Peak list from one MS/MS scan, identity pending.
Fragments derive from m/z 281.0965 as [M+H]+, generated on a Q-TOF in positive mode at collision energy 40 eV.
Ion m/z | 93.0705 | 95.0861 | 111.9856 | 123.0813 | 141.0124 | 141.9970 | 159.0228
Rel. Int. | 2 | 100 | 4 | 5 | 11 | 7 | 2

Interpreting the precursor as [M+H]+ gives M = 281.0965 - 1.0073, i.e. 280.0892 Da.
Mass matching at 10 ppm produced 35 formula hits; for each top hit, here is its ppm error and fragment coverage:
C10H17FN2O4S -0.3 ppm, 100%
C9H15F2N4O2P -3.0 ppm, 100%
C13H16N2O3S +3.8 ppm, 100%
C10H14F2N2O5 +7.7 ppm, 100%
Peak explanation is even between C13H16N2O3S and C10H14F2N2O5. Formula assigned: C13H16N2O3S (+3.8 ppm, RDBE 7).
Annotated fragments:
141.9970 C5H4NO2S+, loss of C8H13NO
141.0124 C5H5N2OS+, loss of C8H12O2
123.0813 C8H11O+, loss of C5H6N2O2S
111.9856 C4H2NOS+, loss of C9H15NO2
95.0861 C7H11+, loss of C6H6N2O3S
For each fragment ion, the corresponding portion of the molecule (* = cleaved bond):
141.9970 *Cc1nc(C(=O)O)cs1
123.0813 *C(=O)C1CC2CCC1C2
111.9856 *C(=O)c1csc(*)n1
95.0861 *C1CC2CCC1C2
Formula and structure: C13H16N2O3S; O=C(O)c1csc(CNC(=O)C2CC3CCC2C3)n1
